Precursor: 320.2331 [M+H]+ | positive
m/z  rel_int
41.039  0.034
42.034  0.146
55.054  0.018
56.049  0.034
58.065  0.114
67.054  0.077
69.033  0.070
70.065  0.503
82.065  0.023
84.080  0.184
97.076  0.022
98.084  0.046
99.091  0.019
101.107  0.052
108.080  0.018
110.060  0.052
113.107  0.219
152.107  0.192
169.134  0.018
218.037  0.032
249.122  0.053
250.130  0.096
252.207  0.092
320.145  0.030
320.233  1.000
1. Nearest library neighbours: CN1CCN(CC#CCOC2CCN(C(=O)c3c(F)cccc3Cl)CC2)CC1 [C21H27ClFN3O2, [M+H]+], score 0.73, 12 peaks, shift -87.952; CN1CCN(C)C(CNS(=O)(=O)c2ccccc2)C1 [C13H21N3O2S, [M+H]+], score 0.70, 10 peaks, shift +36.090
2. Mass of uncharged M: 319.2260
3. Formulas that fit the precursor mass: C18H29N3O2 (-0.5 ppm), C13H30ClN7 (+2.2 ppm), C11H29N9S (-2.6 ppm), C15H30FN3O3 (-4.1 ppm), C11H26FN9O (+4.4 ppm)
4. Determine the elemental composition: C18H29N3O2
5. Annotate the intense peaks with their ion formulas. 252.207 C14H26N3O+, 152.107 C9H14NO+, 113.107 C6H13N2+, 84.080 C5H10N+, 70.065 C4H8N+, 67.054 C5H7+, 58.065 C3H8N+, 42.034 C2H4N+
6. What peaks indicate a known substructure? 84.080 = tetrahydropyridinium (piperidine type)
7. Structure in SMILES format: CN1CCN(CC#CCOC2CCN(C(=O)C3CC3)CC2)CC1
8. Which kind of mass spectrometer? Orbitrap ID-X, MSn scans merged into one pseudo-MS2
9. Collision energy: merged NCE 20/40/45/60
